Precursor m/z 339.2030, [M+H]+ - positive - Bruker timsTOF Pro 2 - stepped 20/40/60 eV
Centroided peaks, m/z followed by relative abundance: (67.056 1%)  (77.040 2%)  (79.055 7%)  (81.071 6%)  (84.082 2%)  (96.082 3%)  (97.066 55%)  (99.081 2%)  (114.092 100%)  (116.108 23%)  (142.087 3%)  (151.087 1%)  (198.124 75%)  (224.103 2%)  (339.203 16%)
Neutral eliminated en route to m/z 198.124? C7H11NO2
What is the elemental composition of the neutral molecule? C16H26N4O4
Groups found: urea
Canonical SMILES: O1CCC(C(NC(=O)NCC2CCCCO2)c2nc(C)no2)CC1
